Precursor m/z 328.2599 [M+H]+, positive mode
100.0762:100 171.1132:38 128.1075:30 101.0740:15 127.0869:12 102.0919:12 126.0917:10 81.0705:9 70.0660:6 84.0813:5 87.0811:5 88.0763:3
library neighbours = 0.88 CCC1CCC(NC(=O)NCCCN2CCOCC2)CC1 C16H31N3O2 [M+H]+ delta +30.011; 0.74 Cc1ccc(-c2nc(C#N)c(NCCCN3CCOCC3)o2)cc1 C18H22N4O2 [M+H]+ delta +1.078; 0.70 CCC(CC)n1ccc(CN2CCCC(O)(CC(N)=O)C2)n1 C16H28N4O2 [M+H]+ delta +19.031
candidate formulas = C17H33N3O3 (+1.3 ppm), C15H30FN7 (-6.3 ppm), C17H33F4N (-7.0 ppm), C15H32F3N3O (+8.8 ppm); 7 CHNOPSFCl formulas within 10 ppm
formula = C17H33N3O3
precursor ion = C17H34N3O3+
fragments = 171.1132 C8H15N2O2+; 128.1075 C7H14NO+; 127.0869 C6H11N2O+; 102.0919 C5H12NO+; 100.0762 C5H10NO+
name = 3-(2-tert-butyloxan-4-yl)-1-[3-(morpholin-4-yl)propyl]urea
smiles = CC(C)(C)C1CC(NC(=O)NCCCN2CCOCC2)CCO1
instrument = Bruker timsTOF Pro 2
collision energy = 60 eV
ccs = 188.2
